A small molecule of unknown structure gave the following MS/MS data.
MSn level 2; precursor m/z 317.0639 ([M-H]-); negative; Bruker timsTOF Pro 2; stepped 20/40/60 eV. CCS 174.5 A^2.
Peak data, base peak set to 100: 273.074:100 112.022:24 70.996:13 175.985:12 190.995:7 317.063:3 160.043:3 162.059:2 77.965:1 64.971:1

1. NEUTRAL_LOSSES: CO2 (carbon dioxide) to 273.074
2. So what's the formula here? C12H18N2O4S2
3. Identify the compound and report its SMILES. CCC1C(C(=O)O)CCN1S(=O)(=O)c1sc(C)nc1C
4. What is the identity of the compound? 1-[(2,4-dimethyl-1,3-thiazol-5-yl)sulfonyl]-2-ethylpyrrolidine-3-carboxylic acid
